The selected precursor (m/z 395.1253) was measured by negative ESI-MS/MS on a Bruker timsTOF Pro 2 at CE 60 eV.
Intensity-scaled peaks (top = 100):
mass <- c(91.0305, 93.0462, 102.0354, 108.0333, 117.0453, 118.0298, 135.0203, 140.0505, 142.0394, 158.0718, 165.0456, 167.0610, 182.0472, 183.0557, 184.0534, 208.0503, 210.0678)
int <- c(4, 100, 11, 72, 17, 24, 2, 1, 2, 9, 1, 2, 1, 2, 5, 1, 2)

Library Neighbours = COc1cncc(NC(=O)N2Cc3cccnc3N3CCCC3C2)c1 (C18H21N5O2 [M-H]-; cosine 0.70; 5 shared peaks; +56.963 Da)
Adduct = [M-H]-
Neutral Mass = 396.1335
Formula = C22H16N6O2
Groups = amide; nitrile; benzene ring; pyridine; pyrazole
Smiles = c1(C)c(C(=O)Nc2ccc(Oc3cccc(C#N)c3)nc2)cnn1-c1ccccn1
